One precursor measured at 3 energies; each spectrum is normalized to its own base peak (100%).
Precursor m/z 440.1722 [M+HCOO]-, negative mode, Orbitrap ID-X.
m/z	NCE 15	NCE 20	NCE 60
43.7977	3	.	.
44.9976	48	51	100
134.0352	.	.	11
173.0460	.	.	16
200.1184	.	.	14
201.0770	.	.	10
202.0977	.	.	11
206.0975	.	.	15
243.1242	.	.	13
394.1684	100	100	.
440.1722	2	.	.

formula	C21H22FN5O2
smiles	Cc1noc(-c2ccc(N3CCCC(C(=O)NCc4ccc(F)cc4)C3)nc2)n1
